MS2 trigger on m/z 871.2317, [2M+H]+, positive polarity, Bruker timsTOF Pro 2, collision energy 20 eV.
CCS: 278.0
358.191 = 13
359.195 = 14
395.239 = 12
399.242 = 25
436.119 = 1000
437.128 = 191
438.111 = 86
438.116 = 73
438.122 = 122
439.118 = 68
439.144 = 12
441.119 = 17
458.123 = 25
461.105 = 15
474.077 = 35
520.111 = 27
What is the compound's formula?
C19H22ClN5O3S
